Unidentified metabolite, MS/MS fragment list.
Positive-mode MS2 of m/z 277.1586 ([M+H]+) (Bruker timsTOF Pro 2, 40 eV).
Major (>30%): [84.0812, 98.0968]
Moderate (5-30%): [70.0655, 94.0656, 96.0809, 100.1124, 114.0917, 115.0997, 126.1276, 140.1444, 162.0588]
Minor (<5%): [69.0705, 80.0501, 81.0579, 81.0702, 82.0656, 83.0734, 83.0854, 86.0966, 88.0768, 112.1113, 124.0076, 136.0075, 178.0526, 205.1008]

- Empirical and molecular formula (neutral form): C12H24N2O3S
- Molecular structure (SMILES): CC1(C)CN(S(=O)(=O)N2CCCCCC2)CCO1
